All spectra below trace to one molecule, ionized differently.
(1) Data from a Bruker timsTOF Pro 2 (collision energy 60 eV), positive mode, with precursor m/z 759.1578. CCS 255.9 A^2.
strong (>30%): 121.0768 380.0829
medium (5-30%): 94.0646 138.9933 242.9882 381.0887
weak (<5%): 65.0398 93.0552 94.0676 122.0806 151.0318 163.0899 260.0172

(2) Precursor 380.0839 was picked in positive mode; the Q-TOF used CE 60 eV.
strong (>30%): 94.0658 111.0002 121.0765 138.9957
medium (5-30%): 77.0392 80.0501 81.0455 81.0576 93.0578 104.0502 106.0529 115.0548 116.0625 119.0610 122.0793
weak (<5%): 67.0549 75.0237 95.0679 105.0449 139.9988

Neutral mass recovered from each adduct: 379.0753 from 759.1578 as [2M+H]+; 379.0766 from 380.0839 as [M+H]+.
{"formula": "C17H18ClN3O3S", "fragments": "from the [2M+H]+ precursor, 380.0829 C17H19ClN3O3S+; 121.0768 C7H9N2+; 94.0646 C6H8N+", "smiles": "O=C(NC1CCc2[nH]ncc2C1)C1(S(=O)(=O)c2ccc(Cl)cc2)CC1"}
